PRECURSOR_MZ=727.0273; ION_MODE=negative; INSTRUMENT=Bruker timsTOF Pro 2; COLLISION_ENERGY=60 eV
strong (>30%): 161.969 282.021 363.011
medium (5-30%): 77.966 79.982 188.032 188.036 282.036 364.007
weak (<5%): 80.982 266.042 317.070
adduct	[2M-H]-
formula	C13H11F3N2O3S2
smiles	NS(=O)(=O)c1ccc(CNC(=O)c2cccc(C(F)(F)F)c2)s1
name	N-[(5-sulfamoylthiophen-2-yl)methyl]-3-(trifluoromethyl)benzamide
